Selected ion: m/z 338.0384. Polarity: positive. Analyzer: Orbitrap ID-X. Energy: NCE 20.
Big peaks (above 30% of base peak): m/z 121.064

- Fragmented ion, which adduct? [M+H]+
- Give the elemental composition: C15H16BrNO3
- Top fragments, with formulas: 121.064 C8H9O+
- Structure, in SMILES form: n1cc(Br)c(OCC)cc1OCc1ccc(OC)cc1
